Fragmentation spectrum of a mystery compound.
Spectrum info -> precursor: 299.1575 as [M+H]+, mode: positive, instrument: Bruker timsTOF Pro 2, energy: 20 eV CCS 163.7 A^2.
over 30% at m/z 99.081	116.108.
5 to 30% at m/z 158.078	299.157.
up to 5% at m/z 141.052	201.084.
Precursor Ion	C15H21F2N2O2+
Fragments	158.078 C8H10F2N+; 141.052 C8H7F2+; 116.108 C6H14NO+; 99.081 C6H11O+
Formula	C15H20F2N2O2
Groups	urea, benzene ring, aryl fluoride
Smiles	CC(NC(=O)NCCc1ccc(F)cc1F)C1CCCO1
